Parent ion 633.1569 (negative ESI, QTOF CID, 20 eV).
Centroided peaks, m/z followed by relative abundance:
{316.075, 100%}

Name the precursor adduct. [2M-H]-
Molecular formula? C17H16ClNO3
Annotate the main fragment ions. 316.075 C17H15ClNO3-
